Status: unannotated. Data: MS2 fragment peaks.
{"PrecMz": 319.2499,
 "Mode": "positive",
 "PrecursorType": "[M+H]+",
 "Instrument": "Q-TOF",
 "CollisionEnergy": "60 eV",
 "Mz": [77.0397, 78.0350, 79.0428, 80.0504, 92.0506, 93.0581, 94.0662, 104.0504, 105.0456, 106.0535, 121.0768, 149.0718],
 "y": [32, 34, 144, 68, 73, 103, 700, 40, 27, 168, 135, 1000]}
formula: C18H30N4O
smiles: CC(C)CN(C(=O)c1ccc(N(C)C)nc1)C1CCN(C)CC1
